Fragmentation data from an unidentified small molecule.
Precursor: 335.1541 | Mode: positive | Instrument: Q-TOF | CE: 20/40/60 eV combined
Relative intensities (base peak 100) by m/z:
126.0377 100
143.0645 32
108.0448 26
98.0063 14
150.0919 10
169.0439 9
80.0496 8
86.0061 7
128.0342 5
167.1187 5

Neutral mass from [M+H]+: 335.1541 - 1.0073 = 334.1468 Da.
formula_candidates=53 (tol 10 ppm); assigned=C16H22N4O2S; error=+1.4 ppm; rdbe=8
Assigned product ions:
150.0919 C9H12NO+, loss of C7H11N3OS
143.0645 C6H11N2S+, loss of C10H12N2O2
126.0377 C6H8NS+, loss of C10H15N3O2
108.0448 C6H6NO+, loss of C10H17N3OS
98.0063 C4H4NS+, loss of C12H19N3O2
Parts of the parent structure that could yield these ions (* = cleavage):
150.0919 *Cc1cccnc1OCCC
143.0645 *NC(CC)c1nccs1
126.0377 *C(CC)c1nccs1
98.0063 *C(*)c1nccs1
So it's CCCOc1ncccc1CNC(=O)NC(CC)c1nccs1, which fits C16H22N4O2S.
